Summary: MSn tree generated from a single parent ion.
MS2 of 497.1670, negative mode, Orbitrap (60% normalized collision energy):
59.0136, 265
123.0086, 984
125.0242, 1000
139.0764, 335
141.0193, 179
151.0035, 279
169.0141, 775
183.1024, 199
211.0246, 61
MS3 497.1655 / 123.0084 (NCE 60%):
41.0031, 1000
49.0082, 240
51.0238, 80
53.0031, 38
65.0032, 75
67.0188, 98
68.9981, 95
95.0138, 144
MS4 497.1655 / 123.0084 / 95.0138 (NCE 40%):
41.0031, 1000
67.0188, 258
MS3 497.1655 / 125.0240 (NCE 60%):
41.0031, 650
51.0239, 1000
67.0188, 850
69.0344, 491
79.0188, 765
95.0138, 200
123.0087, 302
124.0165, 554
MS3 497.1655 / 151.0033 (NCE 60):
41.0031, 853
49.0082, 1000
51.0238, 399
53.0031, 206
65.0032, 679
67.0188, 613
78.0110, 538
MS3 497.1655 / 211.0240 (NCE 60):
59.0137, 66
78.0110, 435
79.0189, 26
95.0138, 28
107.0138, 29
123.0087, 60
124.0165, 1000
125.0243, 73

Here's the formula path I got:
C23H29O12-, minus C17H26O9 gives C6H3O3-, minus CO gives C5H3O2-
C23H29O12-, minus C17H24O9 gives C6H5O3-
C23H29O12-, minus C16H26O8 gives C7H3O4-
C23H29O12-, minus C14H22O6 gives C9H7O6-
Ionized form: [M-H]-
Suggest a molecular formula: C23H30O12
What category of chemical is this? Saccharolipids
Elucidated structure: CC(C)(O)C1CC=C(C(=O)OCC2OC(Oc3c(O)cc(C(=O)O)cc3O)C(O)C(O)C2O)CC1
In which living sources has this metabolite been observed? Eucalyptus globulus
